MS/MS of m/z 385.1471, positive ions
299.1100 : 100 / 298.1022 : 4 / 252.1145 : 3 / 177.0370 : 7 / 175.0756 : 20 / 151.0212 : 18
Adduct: [M+H]+. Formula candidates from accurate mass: C22H24O4S (+0.8 ppm), C11H24ClF3N4O5 (+2.8 ppm), C17H25ClN4O2S (+3.0 ppm), C15H21FN6O3S (+4.8 ppm); 63 CHNOPSFCl formulas within 5 ppm. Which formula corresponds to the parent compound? C22H24O4S. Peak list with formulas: 299.1100 C18H19O2S+; 175.0756 C11H11O2+; 151.0212 C8H7OS+. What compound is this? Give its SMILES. CSc1ccc(C(=O)C=Cc2cc(C)c(OC(C)(C)C(=O)O)c(C)c2)cc1. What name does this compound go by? Elafibranor. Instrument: Orbitrap ID-X. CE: NCE 30%.
